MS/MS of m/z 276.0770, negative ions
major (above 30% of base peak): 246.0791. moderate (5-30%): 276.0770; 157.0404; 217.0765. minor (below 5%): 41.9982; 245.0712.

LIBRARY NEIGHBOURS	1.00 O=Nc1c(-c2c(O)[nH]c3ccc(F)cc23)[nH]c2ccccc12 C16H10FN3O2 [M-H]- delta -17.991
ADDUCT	[M-H]-
FORMULA	C16H11N3O2
RDBE	13
NAME	INDIRUBIN-3'-MONOXIME
SMILES	O=Nc1c(-c2c(O)[nH]c3ccccc23)[nH]c2ccccc12
INSTRUMENT	Orbitrap ID-X
COLLISION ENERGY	stepped or merged NCE 20/30/60
